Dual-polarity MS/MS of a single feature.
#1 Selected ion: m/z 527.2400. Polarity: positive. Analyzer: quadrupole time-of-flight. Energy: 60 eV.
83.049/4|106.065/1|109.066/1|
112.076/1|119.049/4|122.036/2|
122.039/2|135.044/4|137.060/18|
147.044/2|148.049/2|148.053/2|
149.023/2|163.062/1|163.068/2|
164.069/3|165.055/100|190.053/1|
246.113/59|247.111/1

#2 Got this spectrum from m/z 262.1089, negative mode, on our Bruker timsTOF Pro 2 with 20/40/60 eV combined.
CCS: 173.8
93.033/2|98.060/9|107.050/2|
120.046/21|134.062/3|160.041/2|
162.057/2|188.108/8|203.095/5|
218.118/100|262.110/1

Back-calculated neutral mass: 263.1164 from 527.2400 as [2M+H]+; 263.1162 from 262.1089 as [M-H]-.
{"formula": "C14H17NO4", "fragments": "from the [2M+H]+ precursor, 246.113 C14H16NO3+; 165.055 C9H9O3+; 137.060 C8H9O2+; 135.044 C8H7O2+; 83.049 C5H7O+", "smiles": "COc1cc(CNC(=O)C2CC2C)ccc1C(=O)O"}
